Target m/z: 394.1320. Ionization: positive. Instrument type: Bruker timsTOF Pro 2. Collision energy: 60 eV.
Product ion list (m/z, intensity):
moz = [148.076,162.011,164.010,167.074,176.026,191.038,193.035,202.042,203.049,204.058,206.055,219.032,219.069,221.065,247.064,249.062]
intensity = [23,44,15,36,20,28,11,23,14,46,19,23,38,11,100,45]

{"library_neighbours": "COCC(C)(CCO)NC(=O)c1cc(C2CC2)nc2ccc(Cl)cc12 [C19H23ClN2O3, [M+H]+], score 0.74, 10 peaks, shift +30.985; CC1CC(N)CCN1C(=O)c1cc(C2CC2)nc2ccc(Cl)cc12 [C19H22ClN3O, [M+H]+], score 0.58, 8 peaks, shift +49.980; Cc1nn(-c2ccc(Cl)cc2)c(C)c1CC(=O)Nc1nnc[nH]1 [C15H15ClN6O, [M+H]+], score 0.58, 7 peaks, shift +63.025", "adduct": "[M+H]+", "candidate_formulas": "C22H20ClN3O2 (+0.8 ppm), C14H26F3NO4S2 (-2.1 ppm), C14H18F3N5O5 (-3.3 ppm); 138 CHNOPSFCl formulas within 10 ppm", "formula": "C22H20ClN3O2", "fragments": "247.064 C13H12ClN2O+, 219.069 C12H12ClN2+, 219.032 C11H8ClN2O+, 204.058 C12H11ClN+, 202.042 C12H9ClN+, 191.038 C10H8ClN2+, 167.074 C12H9N+, 162.011 C9H5ClN+", "smiles": "O=C(NC1CCCc2[nH]c(=O)ccc21)c1cc(C2CC2)nc2ccc(Cl)cc12"}
